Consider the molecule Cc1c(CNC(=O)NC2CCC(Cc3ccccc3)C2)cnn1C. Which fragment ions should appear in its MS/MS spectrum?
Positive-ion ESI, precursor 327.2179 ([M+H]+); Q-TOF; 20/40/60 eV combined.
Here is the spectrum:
327.219 951
152.083 243
109.077 999
97.077 534
Ion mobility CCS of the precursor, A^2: 175.9
